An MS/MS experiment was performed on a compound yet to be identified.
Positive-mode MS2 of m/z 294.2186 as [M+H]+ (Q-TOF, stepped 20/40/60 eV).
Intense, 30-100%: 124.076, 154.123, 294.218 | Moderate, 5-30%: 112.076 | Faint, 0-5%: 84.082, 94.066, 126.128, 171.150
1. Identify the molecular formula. C16H27N3O2
2. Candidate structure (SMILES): CCc1nc(C)c(CNC(=O)C2CCN(C(C)C)CC2)o1
